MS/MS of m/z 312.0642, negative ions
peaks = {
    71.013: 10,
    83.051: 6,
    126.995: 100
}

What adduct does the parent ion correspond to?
[M-H]-
Neutral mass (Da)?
313.0717
Elemental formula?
C14H16ClNO5
MS2 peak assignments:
126.995 C6H4ClO-, 83.051 C5H7O-, 71.013 C3H3O2-
Substructure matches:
carboxylic acid; amide; benzene ring; morpholine; aryl chloride
Proposed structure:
O=C(O)C1COCCN1C(=O)CCOc1ccccc1Cl
MS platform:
Bruker timsTOF Pro 2
Which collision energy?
40 eV
CCS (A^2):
238.8
